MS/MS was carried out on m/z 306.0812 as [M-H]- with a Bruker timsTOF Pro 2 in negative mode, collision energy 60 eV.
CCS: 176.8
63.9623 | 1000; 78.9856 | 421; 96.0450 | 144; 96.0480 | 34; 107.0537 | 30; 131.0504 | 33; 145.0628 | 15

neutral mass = 307.0878
candidate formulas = C15H17NO4S (+2.1 ppm), C12H15F2NO6 (+5.6 ppm), C9H17ClF3N3O3 (-8.4 ppm); 47 CHNOPSFCl formulas within 10 ppm
formula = C15H17NO4S
fragments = 131.0504 C9H7O-; 96.0450 C5H6NO-; 78.9856 CH3O2S-; 63.9623 O2S-
smiles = Cc1ccc2c(C)c(C(=O)NC3CCS(=O)(=O)C3)oc2c1
name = N-(1,1-dioxo-1lambda6-thiolan-3-yl)-3,6-dimethyl-1-benzofuran-2-carboxamide
